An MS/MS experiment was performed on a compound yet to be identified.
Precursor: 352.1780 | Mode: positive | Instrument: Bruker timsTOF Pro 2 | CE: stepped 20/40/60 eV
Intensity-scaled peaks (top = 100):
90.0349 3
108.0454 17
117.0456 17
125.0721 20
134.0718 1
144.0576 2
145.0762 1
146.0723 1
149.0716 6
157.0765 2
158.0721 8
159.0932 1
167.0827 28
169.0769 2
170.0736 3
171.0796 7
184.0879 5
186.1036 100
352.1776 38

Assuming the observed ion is [M+H]+, M is 352.1780 - 1.0073 = 351.1707 Da.
37 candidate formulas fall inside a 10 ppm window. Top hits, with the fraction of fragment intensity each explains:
C16H22FN5O3 +0.2 ppm, 100%
C17H26N3O3P -1.3 ppm, 100%
C10H23FN9O2P +3.1 ppm, 100%
C19H21N5O2 +3.4 ppm, 100%
C16H25N5O2S -6.2 ppm, 100%
Rather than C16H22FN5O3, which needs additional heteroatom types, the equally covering C19H21N5O2 is selected (+3.4 ppm, RDBE 12).
Sub-formulas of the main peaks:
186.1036 C11H12N3+, loss of C8H10N2O2
167.0827 C8H11N2O2+, loss of C11H11N3
125.0721 C6H9N2O+, loss of C13H13N3O
117.0456 C7H5N2+, loss of C12H17N3O2
108.0454 C6H6NO+, loss of C13H16N4O
Cleaved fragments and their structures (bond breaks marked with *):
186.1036 *C1CCN(c2ccc(C#N)c(C)n2)C1
167.0827 *Oc1ccnc(CNC(C)=O)c1
125.0721 *NCc1cc(O*)ccn1
117.0456 *c1ccc(C#N)c(C)n1
Correct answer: C1C(Oc2ccnc(CNC(C)=O)c2)CCN1c1ccc(C#N)c(C)n1 with formula C19H21N5O2
